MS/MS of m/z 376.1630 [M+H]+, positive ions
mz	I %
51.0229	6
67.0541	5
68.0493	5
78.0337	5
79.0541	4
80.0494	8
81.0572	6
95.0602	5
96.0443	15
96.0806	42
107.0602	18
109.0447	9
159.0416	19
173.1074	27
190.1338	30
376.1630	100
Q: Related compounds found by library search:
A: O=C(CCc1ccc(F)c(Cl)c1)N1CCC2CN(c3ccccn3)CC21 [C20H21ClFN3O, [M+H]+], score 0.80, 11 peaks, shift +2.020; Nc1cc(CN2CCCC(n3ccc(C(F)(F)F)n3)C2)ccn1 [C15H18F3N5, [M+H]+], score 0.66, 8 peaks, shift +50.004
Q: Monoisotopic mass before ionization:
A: 375.1558
Q: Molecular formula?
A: C20H20F3N3O
Q: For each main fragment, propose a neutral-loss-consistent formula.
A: 190.1338 C11H16N3+; 173.1074 C11H13N2+; 159.0416 C8H6F3+; 107.0602 C6H7N2+; 96.0806 C6H10N+
Q: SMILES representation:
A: N1(C(=O)Cc2cccc(C(F)(F)F)c2)CCC2CN(c3ccccn3)CC21
Q: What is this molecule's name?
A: 1-[5-(pyridin-2-yl)-octahydropyrrolo[3,4-b]pyrrol-1-yl]-2-[3-(trifluoromethyl)phenyl]ethan-1-one
Q: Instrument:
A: Orbitrap ID-X, MSn scans merged into one pseudo-MS2
Q: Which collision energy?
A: NCE 20/40/45/60 merged
